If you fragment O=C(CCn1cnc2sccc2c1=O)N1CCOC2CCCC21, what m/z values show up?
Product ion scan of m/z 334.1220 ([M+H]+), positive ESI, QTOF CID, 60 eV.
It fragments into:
70.029 [5.5](C3H4NO+) 82.066 [4.7](C5H8N+) 82.076 [3.4] 110.006 [12.1] 126.093 [5.8](C7H12NO+) 127.005 [5.0] 128.108 [20.8](C7H14NO+) 153.012 [100.0](C6H5N2OS+) 182.118 [5.4](C10H16NO2+) 183.120 [3.2]
Collision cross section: 179.3
